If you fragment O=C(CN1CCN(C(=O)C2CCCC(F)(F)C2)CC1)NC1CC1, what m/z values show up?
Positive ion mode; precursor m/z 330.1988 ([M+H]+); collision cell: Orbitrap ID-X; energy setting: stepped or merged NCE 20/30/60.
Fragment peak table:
mz <- c(330.199, 245.146, 184.145, 99.091, 99.060, 79.054, 70.065, 56.049)
y <- c(42, 86, 56, 100, 88, 27, 19, 15)
annotation <- c("C16H26F2N3O2+", "C12H19F2N2O+", "C9H18N3O+", "C5H11N2+", "C6H8F+", "C6H7+", "C4H8N+", "C3H6N+")
